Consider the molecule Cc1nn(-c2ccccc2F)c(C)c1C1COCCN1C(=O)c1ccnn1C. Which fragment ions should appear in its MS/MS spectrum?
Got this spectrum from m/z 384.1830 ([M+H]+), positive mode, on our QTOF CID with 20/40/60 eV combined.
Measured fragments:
# major (30-100%)
109.040 384.185
# moderate (5-30%)
136.056 152.082 191.099 194.093 233.109
CCS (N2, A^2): 190.0
